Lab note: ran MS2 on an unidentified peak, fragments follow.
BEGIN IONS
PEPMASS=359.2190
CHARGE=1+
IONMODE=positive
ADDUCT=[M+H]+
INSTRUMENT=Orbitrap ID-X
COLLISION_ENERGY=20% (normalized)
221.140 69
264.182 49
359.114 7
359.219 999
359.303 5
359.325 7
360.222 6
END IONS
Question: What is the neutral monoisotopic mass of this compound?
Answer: 358.2117
Question: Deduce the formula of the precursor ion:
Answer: C18H27N6O2+
Question: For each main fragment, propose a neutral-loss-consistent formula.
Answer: 264.182 C13H22N5O+, 221.140 C11H17N4O+
Question: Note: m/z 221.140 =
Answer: C11H17N4O+
Question: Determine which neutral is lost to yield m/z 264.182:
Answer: C5H5NO
Question: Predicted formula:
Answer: C18H26N6O2
Question: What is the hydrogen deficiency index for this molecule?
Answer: 9
Question: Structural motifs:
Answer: tertiary amine; piperazine; morpholine; pyrimidine
Question: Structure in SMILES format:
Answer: Cc1nc(N2CCOCC2)cc(N2CCN(Cc3cnoc3C)CC2)n1
Question: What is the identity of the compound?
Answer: 4-(2-methyl-6-{4-[(5-methyl-1,2-oxazol-4-yl)methyl]piperazin-1-yl}pyrimidin-4-yl)morpholine
